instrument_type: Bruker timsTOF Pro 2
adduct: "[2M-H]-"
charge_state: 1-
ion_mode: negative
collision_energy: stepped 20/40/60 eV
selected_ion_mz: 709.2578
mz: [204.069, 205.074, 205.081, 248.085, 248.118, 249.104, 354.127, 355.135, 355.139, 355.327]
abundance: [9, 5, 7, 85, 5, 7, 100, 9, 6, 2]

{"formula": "C22H17N3O2", "precursor_ion": "C44H33N6O4-", "groups": "amide; phenol; benzene ring; pyridine", "smiles": "O=C(NCc1ccc(O)cc1)c1cc(-c2ccncc2)nc2ccccc12"}
